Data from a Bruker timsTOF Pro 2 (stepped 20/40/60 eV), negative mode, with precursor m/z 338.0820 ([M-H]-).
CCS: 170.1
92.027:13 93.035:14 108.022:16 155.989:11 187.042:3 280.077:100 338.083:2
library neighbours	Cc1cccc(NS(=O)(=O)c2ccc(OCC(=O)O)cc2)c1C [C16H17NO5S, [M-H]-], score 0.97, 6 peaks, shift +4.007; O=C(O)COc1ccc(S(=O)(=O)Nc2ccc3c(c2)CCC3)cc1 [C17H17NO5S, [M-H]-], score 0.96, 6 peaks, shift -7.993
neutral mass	339.0889
formula	C14H17N3O5S
fragments	280.077 C12H14N3O3S-, 93.035 C6H5O-
smiles	CC(C)n1ccc(NS(=O)(=O)c2ccc(OCC(=O)O)cc2)n1
